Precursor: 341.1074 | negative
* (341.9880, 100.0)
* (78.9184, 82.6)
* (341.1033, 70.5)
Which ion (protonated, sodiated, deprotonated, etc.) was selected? [M+Cl]-. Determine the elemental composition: C16H19FN2O3. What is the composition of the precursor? C16H19ClFN2O3-. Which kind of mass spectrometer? Orbitrap ID-X. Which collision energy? NCE 15/20/60 merged.
